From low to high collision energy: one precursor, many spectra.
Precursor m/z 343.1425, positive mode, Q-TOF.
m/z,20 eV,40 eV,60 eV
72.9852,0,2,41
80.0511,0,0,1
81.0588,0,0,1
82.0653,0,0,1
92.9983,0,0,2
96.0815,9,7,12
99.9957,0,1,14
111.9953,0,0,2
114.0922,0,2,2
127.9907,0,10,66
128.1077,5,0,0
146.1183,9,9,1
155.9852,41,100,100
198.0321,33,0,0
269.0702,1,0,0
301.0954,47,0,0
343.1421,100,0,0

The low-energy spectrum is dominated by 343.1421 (C16H24ClN2O4+), the high-energy spectrum by 155.9852 (C6H3ClNO2+).
{"adduct": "[M+H]+", "formula": "C16H23ClN2O4", "smiles": "COCC1(CO)CCN(C(=O)c2cnc(OC(C)C)c(Cl)c2)C1"}
